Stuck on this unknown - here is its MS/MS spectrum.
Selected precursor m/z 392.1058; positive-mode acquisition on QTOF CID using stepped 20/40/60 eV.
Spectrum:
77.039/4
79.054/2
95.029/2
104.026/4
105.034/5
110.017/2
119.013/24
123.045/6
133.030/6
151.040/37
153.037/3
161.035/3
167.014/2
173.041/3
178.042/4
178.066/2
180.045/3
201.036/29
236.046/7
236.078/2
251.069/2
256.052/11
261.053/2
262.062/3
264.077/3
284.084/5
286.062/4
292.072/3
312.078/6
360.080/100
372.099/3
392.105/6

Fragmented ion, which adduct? [M+H]+. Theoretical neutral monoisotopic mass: 391.0980. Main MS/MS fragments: 360.080 C17H12F2N3O4+, 312.078 C16H11FN3O3+, 284.084 C15H11FN3O2+, 201.036 C9H7F2O3+, 119.013 C7H3O2+. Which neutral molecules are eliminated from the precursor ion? CH4O (methanol) to 360.080. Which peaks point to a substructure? 105.034 = benzoyl, 77.039 = phenyl. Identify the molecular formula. C18H15F2N3O5. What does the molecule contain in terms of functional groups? ester, amide, methoxy, benzene ring, pyrazole. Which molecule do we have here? methyl 5-[4-(difluoromethoxy)-3-methoxybenzamido]-1H-indazole-3-carboxylate. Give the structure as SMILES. COc1cc(C(=O)Nc2ccc3[nH]nc(C(=O)OC)c3c2)ccc1OC(F)F.
